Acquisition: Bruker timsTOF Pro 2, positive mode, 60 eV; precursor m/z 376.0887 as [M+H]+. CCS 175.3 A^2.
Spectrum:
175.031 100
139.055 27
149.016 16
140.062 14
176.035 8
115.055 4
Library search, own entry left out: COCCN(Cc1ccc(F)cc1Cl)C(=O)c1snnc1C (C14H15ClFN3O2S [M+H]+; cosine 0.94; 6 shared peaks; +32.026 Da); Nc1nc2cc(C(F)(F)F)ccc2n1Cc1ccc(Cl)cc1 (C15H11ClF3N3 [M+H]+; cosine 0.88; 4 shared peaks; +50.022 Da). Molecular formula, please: C18H18ClN3O2S. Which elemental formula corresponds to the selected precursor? C18H19ClN3O2S+. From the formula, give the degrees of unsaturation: 11. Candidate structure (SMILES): O=c1[nH]nc(SCc2cc(Cl)cc3ccccc23)n1CC1CCCO1.
